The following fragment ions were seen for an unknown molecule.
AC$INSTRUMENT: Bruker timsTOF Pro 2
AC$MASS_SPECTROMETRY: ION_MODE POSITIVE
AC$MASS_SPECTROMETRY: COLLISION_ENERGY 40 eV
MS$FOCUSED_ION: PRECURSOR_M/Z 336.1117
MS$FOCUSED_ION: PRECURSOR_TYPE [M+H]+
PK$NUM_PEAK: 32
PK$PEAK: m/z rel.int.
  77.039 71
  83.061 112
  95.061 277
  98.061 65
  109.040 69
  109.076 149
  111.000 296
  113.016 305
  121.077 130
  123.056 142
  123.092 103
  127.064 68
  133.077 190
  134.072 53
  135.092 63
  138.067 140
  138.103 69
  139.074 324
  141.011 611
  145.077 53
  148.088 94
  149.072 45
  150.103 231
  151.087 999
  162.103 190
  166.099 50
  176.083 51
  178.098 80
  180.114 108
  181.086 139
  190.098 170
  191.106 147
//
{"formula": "C16H18ClN3O3", "smiles": "Cn1nccc1C1OCCC1NC(=O)COc1ccc(Cl)cc1"}
